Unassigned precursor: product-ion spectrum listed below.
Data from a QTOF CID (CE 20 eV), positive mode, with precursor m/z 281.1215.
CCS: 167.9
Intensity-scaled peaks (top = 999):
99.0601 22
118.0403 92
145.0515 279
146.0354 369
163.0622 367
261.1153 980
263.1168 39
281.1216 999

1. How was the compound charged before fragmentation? [M+H]+
2. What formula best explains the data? C13H14F2N4O
3. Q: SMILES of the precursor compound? O=C(NC1CCC(F)(F)CC1)c1ccc2nc[nH]c2n1
